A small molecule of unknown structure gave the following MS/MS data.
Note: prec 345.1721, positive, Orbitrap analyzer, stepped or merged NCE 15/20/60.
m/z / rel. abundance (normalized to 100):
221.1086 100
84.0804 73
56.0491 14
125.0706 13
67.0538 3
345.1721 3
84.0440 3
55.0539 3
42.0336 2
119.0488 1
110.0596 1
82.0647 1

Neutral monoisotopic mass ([M+H]+): 345.1721 - 1.0073 = 344.1648 Da
28 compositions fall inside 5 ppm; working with C18H21FN4O2 (-0.1 ppm; RDBE 10).
Main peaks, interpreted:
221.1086 C12H14FN2O+, loss of C6H8N2O
125.0706 C6H9N2O+, loss of C12H13FN2O
84.0804 C5H10N+, loss of C13H12FN3O2; tetrahydropyridinium (piperidine type)
67.0538 C5H7+, loss of C13H15FN4O2
56.0491 C3H6N+, loss of C15H16FN3O2
Possible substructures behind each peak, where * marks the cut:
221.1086 *C1CCCN(C(=O)Nc2ccc(F)cc2)C1
125.0706 *Oc1cc(C)nc(C)n1
84.0804 *C1CCCN(*)C1
The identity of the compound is Cc1cc(OC2CCCN(C(=O)Nc3ccc(F)cc3)C2)nc(C)n1, formula C18H21FN4O2.
